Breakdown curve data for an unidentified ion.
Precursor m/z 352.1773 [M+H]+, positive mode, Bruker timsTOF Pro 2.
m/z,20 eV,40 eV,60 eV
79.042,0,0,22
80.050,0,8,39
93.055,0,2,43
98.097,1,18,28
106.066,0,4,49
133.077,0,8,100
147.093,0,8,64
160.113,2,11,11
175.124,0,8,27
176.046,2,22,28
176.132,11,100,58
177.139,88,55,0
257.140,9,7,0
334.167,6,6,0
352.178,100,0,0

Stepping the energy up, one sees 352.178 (C19H22N5O2+) lose its lead to 133.077 (C8H9N2+).
formula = C19H21N5O2
smiles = Cn1ncc2c(O)c(C(=O)N3CCCCCC3c3ccncc3)cnc21
